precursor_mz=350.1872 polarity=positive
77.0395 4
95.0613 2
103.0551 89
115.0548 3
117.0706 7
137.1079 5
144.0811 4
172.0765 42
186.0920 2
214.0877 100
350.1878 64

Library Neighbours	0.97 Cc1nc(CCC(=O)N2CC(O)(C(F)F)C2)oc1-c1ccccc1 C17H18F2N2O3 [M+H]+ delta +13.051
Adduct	[M+H]+
Formula	C21H23N3O2
Fragments	214.0877 C13H12NO2+; 172.0765 C11H10NO+; 144.0811 C10H10N+; 137.1079 C8H13N2+; 77.0395 C6H5+
Diagnostic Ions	77.0395 = phenyl
Smiles	Cc1nc(CCC(=O)N(c2cccnc2)C(C)C)oc1-c1ccccc1
Instrument	Bruker timsTOF Pro 2
Collision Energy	20/40/60 eV combined
Ccs	191.9
